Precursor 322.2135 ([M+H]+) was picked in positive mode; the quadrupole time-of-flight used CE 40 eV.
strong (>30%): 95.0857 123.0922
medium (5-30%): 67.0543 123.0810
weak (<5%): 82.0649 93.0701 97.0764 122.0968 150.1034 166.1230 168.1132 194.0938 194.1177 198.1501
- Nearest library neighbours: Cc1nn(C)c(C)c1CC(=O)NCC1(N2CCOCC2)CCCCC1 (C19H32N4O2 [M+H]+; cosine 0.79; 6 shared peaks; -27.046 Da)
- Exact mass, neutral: 321.2052
- Formula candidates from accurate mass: C17H27N3O3 (+3.1 ppm), C15H24FN7 (-4.7 ppm), C12H28ClN7O (+5.7 ppm), C12H25F2N7O (-8.2 ppm); 15 CHNOPSFCl formulas within 10 ppm
- So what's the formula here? C17H27N3O3
- What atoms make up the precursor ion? C17H28N3O3+
- In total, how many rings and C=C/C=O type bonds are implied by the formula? 6
- Structure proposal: COC(=O)C1CCCCCC1NC(=O)C(C)n1nc(C)cc1C
- Any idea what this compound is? methyl 2-[2-(3,5-dimethyl-1H-pyrazol-1-yl)propanamido]cycloheptane-1-carboxylate
